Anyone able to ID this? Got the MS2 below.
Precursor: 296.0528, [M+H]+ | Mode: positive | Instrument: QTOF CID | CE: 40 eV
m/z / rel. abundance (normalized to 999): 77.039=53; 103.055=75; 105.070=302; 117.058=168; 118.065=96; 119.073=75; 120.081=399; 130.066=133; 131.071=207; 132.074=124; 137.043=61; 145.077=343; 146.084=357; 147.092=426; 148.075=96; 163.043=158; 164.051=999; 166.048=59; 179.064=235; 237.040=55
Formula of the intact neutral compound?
C12H13N3O2S2
Structure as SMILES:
Cc1cccc(C)c1Nc1nnc(SCC(=O)O)s1
